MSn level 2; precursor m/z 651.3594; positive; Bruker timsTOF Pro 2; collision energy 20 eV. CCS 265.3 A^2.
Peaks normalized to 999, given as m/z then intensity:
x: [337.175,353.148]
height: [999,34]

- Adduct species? [2M+Na]+
- what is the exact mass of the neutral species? 314.1855
- Suggest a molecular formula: C16H22N6O
- Give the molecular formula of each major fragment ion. 337.175 C16H22N6NaO+
- Rings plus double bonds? 9
